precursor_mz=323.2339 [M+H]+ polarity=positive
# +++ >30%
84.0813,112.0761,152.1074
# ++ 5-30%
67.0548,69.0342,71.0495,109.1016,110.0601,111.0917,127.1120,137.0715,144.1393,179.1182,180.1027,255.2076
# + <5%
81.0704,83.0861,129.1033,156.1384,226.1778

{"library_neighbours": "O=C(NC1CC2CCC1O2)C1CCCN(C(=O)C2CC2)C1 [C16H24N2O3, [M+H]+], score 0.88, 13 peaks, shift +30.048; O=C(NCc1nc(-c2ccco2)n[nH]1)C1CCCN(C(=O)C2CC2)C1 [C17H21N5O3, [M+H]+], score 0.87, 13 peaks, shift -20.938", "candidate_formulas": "C11H30N8OS (+0.9 ppm), C16H35O4P (-2.1 ppm), C18H30N2O3 (+3.0 ppm), C12H31N6O2P (+6.2 ppm); 15 CHNOPSFCl formulas within 10 ppm", "formula": "C18H30N2O3", "fragments": "152.1074 C9H14NO+; 112.0761 C6H10NO+; 84.0813 C5H10N+", "diagnostic_ions": "84.0813 = tetrahydropyridinium (piperidine type)", "smiles": "CC(CCC1CCCO1)NC(=O)C1CCCN(C(=O)C2CC2)C1", "instrument": "Bruker timsTOF Pro 2", "collision_energy": "40 eV", "ccs": "177.5"}
